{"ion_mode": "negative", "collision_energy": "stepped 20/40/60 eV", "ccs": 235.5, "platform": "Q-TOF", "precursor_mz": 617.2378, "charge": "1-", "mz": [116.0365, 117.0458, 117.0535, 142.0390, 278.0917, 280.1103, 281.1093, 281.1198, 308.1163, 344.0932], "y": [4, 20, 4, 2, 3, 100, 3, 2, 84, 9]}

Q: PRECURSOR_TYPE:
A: [2M-H]-
Q: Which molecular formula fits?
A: C16H15N5O2
Q: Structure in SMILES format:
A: c1cc(C(=O)NCc2cccc(CO)c2)cc(-n2cnnn2)c1
